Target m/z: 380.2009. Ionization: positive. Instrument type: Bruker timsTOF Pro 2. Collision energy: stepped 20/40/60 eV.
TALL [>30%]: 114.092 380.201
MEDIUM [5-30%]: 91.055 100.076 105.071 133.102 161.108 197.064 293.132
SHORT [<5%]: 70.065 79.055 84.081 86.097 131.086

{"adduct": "[M+H]+", "precursor_ion": "C19H30N3O3S+", "fragments": "133.102 C10H13+; 114.092 C6H12NO+; 100.076 C5H10NO+", "diagnostic_ions": "100.076 = methylene-morpholinium, 91.055 = benzyl/tropylium", "formula": "C19H29N3O3S", "smiles": "CCC(C)c1ccc(S(=O)(=O)N(CCC#N)CCN2CCOCC2)cc1", "name": "4-(butan-2-yl)-N-(2-cyanoethyl)-N-[2-(morpholin-4-yl)ethyl]benzene-1-sulfonamide"}
